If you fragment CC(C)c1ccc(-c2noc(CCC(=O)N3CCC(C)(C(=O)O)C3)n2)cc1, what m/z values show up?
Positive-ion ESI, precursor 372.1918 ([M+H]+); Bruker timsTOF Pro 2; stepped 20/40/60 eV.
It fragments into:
# Abundant (30-100%)
212.092
# Less abundant (5-30%)
84.081 [C5H10N+], 128.071 [C6H10NO2+], 184.098 [C9H14NO3+], 372.192 [C20H26N3O4+]
# Low abundance (0-5%)
112.076 [C6H10NO+], 130.087 [C6H12NO2+], 156.102 [C8H14NO2+], 166.087 [C9H12NO2+], 173.072 [C10H9N2O+]
CCS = 199.0
